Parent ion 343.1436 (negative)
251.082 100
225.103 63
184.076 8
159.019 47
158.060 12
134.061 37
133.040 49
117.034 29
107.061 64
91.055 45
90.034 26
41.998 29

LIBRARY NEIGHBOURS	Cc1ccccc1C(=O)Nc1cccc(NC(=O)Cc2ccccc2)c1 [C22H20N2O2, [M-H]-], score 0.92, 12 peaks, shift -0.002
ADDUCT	[M-H]-
FORMULA	C22H20N2O2
FRAGMENTS	251.082 C15H11N2O2-; 225.103 C14H13N2O-; 159.019 C8H3N2O2-; 134.061 C8H8NO-; 133.040 C7H5N2O-; 107.061 C6H7N2-; 91.055 C7H7-; 41.998 CNO-
RDBE	14
SMILES	Cc1ccc(NC(=O)c2cccc(NC(=O)Cc3ccccc3)c2)cc1
INSTRUMENT	Orbitrap ID-X
COLLISION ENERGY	NCE 60%
